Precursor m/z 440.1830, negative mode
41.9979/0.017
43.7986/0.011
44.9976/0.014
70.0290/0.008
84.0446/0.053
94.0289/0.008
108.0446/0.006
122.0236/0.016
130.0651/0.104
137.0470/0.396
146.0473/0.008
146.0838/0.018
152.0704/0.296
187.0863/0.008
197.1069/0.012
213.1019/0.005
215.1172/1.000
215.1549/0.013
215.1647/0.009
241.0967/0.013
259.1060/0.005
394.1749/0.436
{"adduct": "[M+HCOO]-", "formula": "C22H25N3O4", "smiles": "COc1cc(NC(=O)Nc2ccc3c(c2)CCCN3C(=O)C2CC2)cc(OC)c1", "instrument": "Orbitrap ID-X", "collision_energy": "NCE 15/20/60 merged"}
